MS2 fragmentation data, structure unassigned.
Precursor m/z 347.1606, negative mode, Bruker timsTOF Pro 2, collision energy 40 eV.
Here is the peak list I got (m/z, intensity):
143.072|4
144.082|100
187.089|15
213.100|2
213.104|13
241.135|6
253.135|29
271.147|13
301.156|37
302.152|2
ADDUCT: [M+HCOO]-
NEUTRAL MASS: 302.1630
FORMULA: C17H22N2O3
SMILES: Cc1ccc2[nH]c(C(=O)NC3CC(CO)(CO)C3)cc2c1C
